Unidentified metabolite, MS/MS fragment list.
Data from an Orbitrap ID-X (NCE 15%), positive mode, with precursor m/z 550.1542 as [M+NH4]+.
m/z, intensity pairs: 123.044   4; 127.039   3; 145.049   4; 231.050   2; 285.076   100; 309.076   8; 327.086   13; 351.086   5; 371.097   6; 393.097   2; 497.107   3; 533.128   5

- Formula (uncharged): C25H24O13
- Identify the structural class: Furanoisoflavonoids
- Candidate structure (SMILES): O=C(O)CC(=O)OCC1OC(Oc2ccc3c(c2)OCC2c4cc5c(cc4OC32)OCO5)C(O)C(O)C1O
- Substance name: (-)-Maackiain-3-O-glucosyl-6''-O-malonate
